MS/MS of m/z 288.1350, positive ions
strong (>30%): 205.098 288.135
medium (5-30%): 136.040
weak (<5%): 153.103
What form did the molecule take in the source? [M+H]+. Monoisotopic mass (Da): 287.1270. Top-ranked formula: C15H17N3O3. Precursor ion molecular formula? C15H18N3O3+. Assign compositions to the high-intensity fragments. 205.098 C11H13N2O2+; 136.040 C7H6NO2+. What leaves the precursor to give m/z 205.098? C4H5NO. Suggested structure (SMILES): c1cccc(CN2CCCC2c2cc(C)on2)c1[N+](=O)[O-]. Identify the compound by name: 5-methyl-3-{1-[(2-nitrophenyl)methyl]pyrrolidin-2-yl}-1,2-oxazole. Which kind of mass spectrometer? Bruker timsTOF Pro 2. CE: 20 eV. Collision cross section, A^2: 160.1.
